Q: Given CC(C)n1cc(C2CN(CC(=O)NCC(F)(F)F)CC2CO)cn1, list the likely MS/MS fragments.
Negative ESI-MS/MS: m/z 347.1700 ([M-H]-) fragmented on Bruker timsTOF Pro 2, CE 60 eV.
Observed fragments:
tall: m/z 68.9956 [CF3-],95.0249
medium: m/z 67.0302 [C3H3N2-],68.0145 [C3H2NO-],107.0611 [C6H7N2-],107.0651,108.0468,158.0734
